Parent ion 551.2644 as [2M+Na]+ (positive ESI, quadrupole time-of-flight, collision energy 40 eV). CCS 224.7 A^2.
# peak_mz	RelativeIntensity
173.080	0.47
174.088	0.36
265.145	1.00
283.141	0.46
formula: C16H16N4
name: 5-[2-(2-methylphenyl)pyrrolidin-1-yl]pyrazine-2-carbonitrile
smiles: Cc1ccccc1C1CCCN1c1cnc(C#N)cn1
